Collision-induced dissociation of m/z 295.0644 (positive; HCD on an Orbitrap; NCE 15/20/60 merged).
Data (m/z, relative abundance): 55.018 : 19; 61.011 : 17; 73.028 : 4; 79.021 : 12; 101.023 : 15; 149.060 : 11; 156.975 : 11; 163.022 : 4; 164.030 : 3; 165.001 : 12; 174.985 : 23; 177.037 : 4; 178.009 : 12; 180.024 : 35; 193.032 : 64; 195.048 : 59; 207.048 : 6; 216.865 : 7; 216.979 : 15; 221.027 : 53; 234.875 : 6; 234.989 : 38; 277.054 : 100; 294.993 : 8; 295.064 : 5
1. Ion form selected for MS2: [M+H]+
2. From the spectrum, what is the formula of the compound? C14H14O5S
3. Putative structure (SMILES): COc1cc2cc(C(=O)CCC(=O)O)sc2cc1OC
4. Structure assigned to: MSA-2
